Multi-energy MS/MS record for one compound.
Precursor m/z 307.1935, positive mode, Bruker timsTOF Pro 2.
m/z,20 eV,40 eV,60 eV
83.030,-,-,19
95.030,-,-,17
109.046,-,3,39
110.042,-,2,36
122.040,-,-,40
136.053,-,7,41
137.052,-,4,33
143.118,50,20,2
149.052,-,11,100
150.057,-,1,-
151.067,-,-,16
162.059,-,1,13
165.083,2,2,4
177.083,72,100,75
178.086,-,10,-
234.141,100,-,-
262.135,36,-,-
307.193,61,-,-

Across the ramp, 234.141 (C13H17FN3+) is the base peak at the low end and 149.052 (C8H6FN2+) at the high end.
{"adduct": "[M+H]+", "formula": "C16H23FN4O", "smiles": "CCNC(=O)CN(CC)Cc1nc2cc(F)ccc2n1CC", "name": "N-ethyl-2-{ethyl[(1-ethyl-5-fluoro-1H-1,3-benzodiazol-2-yl)methyl]amino}acetamide"}
